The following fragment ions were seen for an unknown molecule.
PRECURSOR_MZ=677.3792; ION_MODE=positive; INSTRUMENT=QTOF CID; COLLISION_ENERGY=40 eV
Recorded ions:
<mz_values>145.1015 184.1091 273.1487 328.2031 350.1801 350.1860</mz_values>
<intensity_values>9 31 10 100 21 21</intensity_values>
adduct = [2M+Na]+
precursor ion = C38H50N6NaO4+
fragments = 184.1091 C11H15NNa+; 145.1015 C11H13+
formula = C19H25N3O2
groups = lactam; urea; benzene ring
smiles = C1C(N2CCCC2=O)CN1C(=O)NC(CC1CC1)c1ccccc1
name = N-(2-cyclopropyl-1-phenylethyl)-3-(2-oxopyrrolidin-1-yl)azetidine-1-carboxamide
